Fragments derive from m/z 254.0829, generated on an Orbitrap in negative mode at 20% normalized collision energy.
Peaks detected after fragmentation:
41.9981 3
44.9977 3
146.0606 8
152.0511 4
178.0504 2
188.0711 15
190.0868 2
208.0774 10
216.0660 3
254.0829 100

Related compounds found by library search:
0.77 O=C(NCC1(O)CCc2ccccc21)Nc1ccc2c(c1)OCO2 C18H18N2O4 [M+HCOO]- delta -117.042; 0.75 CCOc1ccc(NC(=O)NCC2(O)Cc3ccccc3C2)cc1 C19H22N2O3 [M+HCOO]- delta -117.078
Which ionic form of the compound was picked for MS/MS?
[M-H]-
What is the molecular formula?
C12H14FNO4
Substructures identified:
carboxylic acid; amide; alcohol; benzene ring; aryl fluoride
SMILES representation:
Cc1ccc(F)c(C(=O)NCC(C)(O)C(=O)O)c1
